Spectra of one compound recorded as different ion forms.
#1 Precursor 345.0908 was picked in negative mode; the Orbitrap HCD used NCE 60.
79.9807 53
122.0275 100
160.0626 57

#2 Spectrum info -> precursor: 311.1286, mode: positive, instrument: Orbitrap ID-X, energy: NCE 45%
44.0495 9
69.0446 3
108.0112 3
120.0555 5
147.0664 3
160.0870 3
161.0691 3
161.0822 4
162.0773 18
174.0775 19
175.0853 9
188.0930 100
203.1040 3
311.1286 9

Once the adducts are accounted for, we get 310.1214 from 345.0908 as [M+Cl]-, 310.1213 from 311.1286 as [M+H]+.
1. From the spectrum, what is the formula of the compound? C12H18N6O2S
2. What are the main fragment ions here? from the [M+H]+ precursor, 188.0930 C9H10N5+, 175.0853 C8H9N5+, 174.0775 C8H8N5+, 162.0773 C7H8N5+, 44.0495 C2H6N+
3. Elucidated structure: CCCS(=O)(=O)NCCNc1ccc(-n2cccn2)nn1
